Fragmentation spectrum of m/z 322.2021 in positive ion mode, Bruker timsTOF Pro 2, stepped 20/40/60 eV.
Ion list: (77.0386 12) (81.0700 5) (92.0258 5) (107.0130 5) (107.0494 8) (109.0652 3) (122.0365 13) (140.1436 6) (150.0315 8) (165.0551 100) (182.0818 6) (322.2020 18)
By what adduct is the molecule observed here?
[M+H]+
Chemical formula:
C18H27NO4
Give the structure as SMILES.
COc1ccc(OC)c(C(=O)NC(CCO)C2CCCCC2)c1
